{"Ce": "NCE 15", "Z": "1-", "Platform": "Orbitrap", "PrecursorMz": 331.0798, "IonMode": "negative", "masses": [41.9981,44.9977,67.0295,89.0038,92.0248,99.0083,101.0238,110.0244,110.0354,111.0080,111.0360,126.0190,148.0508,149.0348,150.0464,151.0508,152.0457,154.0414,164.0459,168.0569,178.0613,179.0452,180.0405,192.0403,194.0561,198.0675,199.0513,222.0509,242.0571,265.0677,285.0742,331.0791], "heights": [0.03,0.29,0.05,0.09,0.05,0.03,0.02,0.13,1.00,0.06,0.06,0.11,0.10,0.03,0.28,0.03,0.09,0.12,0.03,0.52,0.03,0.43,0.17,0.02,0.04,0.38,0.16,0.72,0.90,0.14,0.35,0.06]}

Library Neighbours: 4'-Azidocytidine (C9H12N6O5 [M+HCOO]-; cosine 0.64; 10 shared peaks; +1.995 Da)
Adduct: [M+HCOO]-
Candidate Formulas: C9H19O8P (-0.5 ppm), C9H19FN2O3S2 (-1.8 ppm), C8H14F3N4O2P (+3.3 ppm), C9H11FN6O4 (-3.4 ppm), C10H23O3PS2 (-3.6 ppm); 23 CHNOPSFCl formulas within 5 ppm
Formula: C9H11FN6O4
Fragments: 285.0742 C9H10FN6O4-; 242.0571 C9H9FN3O4-; 222.0509 C9H8N3O4-; 198.0675 C8H9FN3O2-; 110.0354 C4H4N3O-
Neutral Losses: CH2O2 (formic acid from the adduct) to 285.0742
Groups: alcohol, pyrimidine
Smiles: [N-]=[N+]=NC1(CO)OC(n2ccc(N)nc2=O)C(F)C1O
Name: Azvudine
